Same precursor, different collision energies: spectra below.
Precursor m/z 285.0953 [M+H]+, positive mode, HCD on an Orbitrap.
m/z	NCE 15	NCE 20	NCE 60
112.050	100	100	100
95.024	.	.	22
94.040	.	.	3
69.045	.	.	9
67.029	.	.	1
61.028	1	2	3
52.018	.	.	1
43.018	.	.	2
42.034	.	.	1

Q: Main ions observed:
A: 112.050 C4H6N3O+, 95.024 C4H3N2O+
Q: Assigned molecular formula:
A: C9H12N6O5
Q: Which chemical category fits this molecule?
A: Organooxygen compounds / Carbohydrates and carbohydrate conjugates
Q: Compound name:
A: 4'-Azidocytidine
Q: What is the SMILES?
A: [N-]=[N+]=NC1(CO)OC(n2ccc(N)nc2=O)C(O)C1O
